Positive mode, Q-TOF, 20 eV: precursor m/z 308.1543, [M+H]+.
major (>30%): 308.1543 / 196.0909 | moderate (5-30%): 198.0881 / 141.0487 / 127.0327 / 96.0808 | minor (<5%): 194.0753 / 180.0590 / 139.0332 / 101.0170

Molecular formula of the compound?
C14H21N5OS
2D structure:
CC(C)c1nc(CN2CCN(c3nccs3)C(C)C2)no1
